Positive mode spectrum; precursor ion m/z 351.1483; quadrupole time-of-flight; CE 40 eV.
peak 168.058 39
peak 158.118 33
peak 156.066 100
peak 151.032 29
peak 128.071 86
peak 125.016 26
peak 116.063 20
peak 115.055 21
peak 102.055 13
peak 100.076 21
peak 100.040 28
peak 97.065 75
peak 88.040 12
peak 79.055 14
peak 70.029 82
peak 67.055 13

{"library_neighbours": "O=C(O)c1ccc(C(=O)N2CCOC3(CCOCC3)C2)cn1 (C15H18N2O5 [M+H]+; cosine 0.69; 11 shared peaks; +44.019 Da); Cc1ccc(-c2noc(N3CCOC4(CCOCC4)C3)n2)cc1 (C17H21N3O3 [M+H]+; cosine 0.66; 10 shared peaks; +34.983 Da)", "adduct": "[M+H]+", "neutral_mass": "350.1397", "candidate_formulas": "C18H23ClN2O3 (+3.7 ppm), C15H27Cl2F3O (+5.5 ppm), C9H22F3N6O3P (-9.4 ppm); 71 CHNOPSFCl formulas within 10 ppm", "formula": "C18H23ClN2O3", "fragments": "168.058 C9H11ClN+, 156.066 C7H10NO3+, 128.071 C6H10NO2+, 97.065 C6H9O+, 70.029 C3H4NO+", "diagnostic_ions": "125.016 = chlorobenzyl, 100.076 = methylene-morpholinium", "groups": "urea; benzene ring; morpholine; aryl chloride", "smiles": "c1(C2CC2NC(=O)N2CCOC3(CCOCC3)C2)cccc(Cl)c1"}
